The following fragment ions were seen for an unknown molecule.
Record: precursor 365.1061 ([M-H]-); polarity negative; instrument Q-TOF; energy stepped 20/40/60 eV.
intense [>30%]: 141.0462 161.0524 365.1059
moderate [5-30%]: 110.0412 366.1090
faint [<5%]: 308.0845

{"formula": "C19H15FN4O3", "smiles": "CN1C(=O)COc2ccc(NC(=O)c3ccn(-c4ccccc4F)n3)cc21"}
